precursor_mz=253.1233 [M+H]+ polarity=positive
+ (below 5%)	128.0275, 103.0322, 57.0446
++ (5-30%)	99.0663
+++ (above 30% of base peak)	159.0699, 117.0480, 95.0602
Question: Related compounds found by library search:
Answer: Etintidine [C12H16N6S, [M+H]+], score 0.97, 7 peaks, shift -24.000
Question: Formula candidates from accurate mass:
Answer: C11H22Cl2N2 (+0.1 ppm), C12H19F3S (+0.3 ppm), C10H16N6S (+1.2 ppm), C9H18ClFN4O (+2.8 ppm); 8 CHNOPSFCl formulas within 5 ppm
Question: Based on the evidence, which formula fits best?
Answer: C10H16N6S
Question: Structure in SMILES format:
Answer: CN=C(NC#N)NCCSCc1nc[nH]c1C
Question: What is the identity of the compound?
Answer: cimetidine
Question: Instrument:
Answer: Orbitrap ID-X
Question: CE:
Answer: 30% (normalized)
